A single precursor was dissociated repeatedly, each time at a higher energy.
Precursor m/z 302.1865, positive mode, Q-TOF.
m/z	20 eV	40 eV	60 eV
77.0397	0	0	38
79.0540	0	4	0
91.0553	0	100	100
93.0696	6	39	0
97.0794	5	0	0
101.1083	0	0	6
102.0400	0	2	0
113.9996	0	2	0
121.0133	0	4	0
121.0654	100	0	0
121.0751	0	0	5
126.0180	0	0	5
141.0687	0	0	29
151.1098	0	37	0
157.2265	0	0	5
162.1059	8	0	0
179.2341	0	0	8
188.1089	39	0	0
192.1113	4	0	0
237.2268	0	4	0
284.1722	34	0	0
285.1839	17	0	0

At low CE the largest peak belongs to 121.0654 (C8H9O+); by high CE, 91.0553 (C7H7+) is largest.
{"adduct": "[M+H]+", "fragments": "285.1839 C17H23N3O+; 188.1089 C12H14NO+; 141.0687 C11H9+; 121.0654 C8H9O+; 93.0696 C7H9+; 91.0553 C7H7+; 77.0397 C6H5+", "formula": "C17H23N3O2", "name": "[4-({[(2R,3S)-2-(1,5-dimethyl-1H-pyrazol-4-yl)oxolan-3-yl]amino}methyl)phenyl]methanol", "smiles": "Cc1c(C2OCCC2NCc2ccc(CO)cc2)cnn1C"}
